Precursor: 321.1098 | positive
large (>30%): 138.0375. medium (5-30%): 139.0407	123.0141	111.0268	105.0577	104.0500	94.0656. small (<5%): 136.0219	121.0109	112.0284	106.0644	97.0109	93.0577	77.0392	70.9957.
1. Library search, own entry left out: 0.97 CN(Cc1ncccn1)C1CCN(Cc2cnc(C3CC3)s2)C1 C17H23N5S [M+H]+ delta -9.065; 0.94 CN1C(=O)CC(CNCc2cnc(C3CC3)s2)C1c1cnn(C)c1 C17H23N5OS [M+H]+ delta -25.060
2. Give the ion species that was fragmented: [M+H]+
3. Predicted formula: C16H20N2OS2
4. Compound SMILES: OCC1CN(Cc2cnc(C3CC3)s2)CC1c1ccsc1
5. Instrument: Bruker timsTOF Pro 2
6. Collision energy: 40 eV
7. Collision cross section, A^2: 178.7
